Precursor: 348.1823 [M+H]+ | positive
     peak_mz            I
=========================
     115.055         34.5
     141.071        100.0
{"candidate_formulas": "C20H21N5O (+1.2 ppm), C13H27F2NO7 (-1.5 ppm), C19H26ClN3O (-4.1 ppm), C12H25F4N5S (-4.8 ppm), C9H27Cl2N9O (+10.0 ppm); 40 CHNOPSFCl formulas within 10 ppm", "formula": "C20H21N5O", "smiles": "NC(=O)c1cncc(N2CCN(Cc3cccc4ccccc34)CC2)n1", "name": "6-{4-[(naphthalen-1-yl)methyl]piperazin-1-yl}pyrazine-2-carboxamide", "instrument": "Bruker timsTOF Pro 2", "collision_energy": "60 eV", "ccs": "184.8"}
